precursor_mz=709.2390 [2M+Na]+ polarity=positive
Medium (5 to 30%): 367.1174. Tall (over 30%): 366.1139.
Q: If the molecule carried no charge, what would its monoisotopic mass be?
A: 343.1242
Q: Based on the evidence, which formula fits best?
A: C19H21NO3S
Q: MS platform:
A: Bruker timsTOF Pro 2
Q: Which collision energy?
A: stepped 20/40/60 eV
Q: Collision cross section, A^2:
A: 269.0
